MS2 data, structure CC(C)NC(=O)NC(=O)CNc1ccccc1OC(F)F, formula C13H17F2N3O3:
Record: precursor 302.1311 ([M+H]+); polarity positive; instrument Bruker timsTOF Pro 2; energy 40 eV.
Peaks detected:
(77.0392, 11); (101.0350, 19); (120.0451, 37); (124.0563, 33); (132.0453, 25); (152.0512, 100); (172.0569, 8); (177.0668, 18)
CCS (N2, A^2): 168.7
